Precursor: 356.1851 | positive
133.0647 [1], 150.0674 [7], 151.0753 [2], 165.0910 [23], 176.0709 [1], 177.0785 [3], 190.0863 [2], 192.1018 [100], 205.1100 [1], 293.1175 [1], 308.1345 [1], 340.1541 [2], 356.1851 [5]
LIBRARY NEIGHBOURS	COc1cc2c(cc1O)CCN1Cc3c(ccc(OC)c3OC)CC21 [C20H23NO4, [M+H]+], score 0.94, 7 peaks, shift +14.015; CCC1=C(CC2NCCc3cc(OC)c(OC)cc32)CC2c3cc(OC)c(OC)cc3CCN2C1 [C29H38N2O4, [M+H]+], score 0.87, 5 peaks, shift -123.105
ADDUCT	[M+H]+
FORMULA	C21H25NO4
CLASS	Alkaloids and derivatives / Protoberberine alkaloids and derivatives
NAME	D-Tetrahydropalmatine
SMILES	c1(OC)cc2c(cc1OC)CCN1Cc3c(ccc(OC)c3OC)CC21
MAIN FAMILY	Papaveraceae
INSTRUMENT	Orbitrap ID-X
COLLISION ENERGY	NCE 45%
